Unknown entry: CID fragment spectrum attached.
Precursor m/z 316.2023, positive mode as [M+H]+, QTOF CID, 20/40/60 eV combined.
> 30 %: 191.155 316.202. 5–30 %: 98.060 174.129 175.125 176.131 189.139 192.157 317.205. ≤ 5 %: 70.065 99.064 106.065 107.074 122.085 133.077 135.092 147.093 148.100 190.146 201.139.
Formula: C18H25N3O2
Smiles: Cc1ccc(N2CCCCC2)cc1NC(=O)C1CCCC(=O)N1
